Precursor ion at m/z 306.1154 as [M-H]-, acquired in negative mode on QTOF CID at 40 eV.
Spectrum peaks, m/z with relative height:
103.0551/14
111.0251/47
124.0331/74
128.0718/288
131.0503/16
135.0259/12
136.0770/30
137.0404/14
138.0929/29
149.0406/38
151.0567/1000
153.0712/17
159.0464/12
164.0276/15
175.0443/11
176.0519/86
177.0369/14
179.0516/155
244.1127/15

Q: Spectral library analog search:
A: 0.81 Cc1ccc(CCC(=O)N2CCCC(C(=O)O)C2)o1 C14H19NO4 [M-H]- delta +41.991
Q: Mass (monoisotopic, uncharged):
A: 307.1220
Q: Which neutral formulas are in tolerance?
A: C8H20ClF2N5O3 (+1.3 ppm), C7H20F2N5O4P (+1.9 ppm), C16H18FNO4 (+2.2 ppm), C13H23Cl2N3O (+2.8 ppm), C14H18ClN5O (+8.8 ppm); 34 CHNOPSFCl formulas within 10 ppm
Q: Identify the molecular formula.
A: C16H18FNO4
Q: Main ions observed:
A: 179.0516 C10H8FO2-, 151.0567 C9H8FO-, 128.0718 C6H10NO2-
Q: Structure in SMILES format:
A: O=C(O)C(CC1CC1)NC(=O)C1COc2cc(F)ccc2C1
